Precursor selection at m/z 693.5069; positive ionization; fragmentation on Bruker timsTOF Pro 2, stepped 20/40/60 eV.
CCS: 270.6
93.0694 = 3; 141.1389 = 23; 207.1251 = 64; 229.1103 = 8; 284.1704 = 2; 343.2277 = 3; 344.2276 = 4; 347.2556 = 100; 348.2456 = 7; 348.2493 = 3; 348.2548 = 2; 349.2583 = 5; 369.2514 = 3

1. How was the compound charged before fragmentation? [2M+H]+
2. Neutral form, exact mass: 346.2481
3. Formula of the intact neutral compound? C18H30N6O
4. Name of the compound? 4-(cyclopropylmethyl)-N-(2-{5H,6H,7H,8H,9H-[1,2,4]triazolo[4,3-a]azepin-3-yl}ethyl)piperazine-1-carboxamide
5. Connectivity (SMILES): O=C(NCCc1nnc2n1CCCCC2)N1CCN(CC2CC2)CC1
